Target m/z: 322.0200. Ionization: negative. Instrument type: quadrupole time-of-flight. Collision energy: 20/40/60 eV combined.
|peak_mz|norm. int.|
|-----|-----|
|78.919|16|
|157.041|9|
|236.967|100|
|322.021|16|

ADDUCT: [M-H]-
NEUTRAL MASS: 323.0269
FORMULA: C13H14BrN3O2
GROUPS: amide; benzene ring; pyrimidine; aryl bromide
SMILES: CC(C)NC(=O)Cc1nc2cc(Br)ccc2c(=O)[nH]1
